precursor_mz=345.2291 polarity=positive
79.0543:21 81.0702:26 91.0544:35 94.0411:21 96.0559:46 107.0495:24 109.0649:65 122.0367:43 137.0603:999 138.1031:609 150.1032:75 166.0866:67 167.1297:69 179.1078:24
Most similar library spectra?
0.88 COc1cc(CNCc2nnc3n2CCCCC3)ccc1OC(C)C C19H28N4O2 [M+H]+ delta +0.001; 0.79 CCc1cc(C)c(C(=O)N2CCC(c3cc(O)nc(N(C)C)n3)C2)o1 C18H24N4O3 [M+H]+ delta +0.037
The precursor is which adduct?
[M+H]+
Chemical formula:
C19H28N4O2
Which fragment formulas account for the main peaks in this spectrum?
150.1032 C8H12N3+, 138.1031 C7H12N3+, 137.0603 C8H9O2+
Structure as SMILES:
COc1cccc(CNCc2nnc3n2CCCCC3)c1OC(C)C
Instrument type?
Bruker timsTOF Pro 2
Energy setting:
40 eV
CCS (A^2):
179.1
